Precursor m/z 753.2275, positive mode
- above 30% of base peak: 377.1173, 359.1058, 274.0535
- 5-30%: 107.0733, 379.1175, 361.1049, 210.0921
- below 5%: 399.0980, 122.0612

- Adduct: [2M+H]+
- Anyone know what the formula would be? C18H20N2O5S
- Ion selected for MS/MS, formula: C36H41N4O10S2+
- Peak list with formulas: 359.1058 C18H19N2O4S+; 274.0535 C14H12NO3S+; 122.0612 C7H8NO+; 107.0733 C7H9N+
- Assigned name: 2-methyl-3-({3-[(3-methylphenyl)sulfamoyl]phenyl}formamido)propanoic acid
- Write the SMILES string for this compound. Cc1cccc(NS(=O)(=O)c2cccc(C(=O)NCC(C)C(=O)O)c2)c1
- Instrument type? Bruker timsTOF Pro 2
- Energy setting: 20/40/60 eV combined
- Collision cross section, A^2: 262.3
